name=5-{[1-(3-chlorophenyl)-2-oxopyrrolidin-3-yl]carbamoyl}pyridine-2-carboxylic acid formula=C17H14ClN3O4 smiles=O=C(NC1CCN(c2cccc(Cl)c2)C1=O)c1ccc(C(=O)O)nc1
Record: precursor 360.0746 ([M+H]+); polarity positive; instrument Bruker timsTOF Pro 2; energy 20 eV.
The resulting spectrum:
150.0196 (0.02) C7H4NO3+;
194.0378 (0.16) C10H9ClNO+;
286.0739 (0.03) C15H13ClN3O+;
314.0696 (1.00) C16H13ClN3O2+;
316.0858 (0.10) C16H15ClN3O2+;
342.0647 (0.44) C17H13ClN3O3+;
360.0750 (0.77) C17H15ClN3O4+
Ion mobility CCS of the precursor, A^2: 196.2
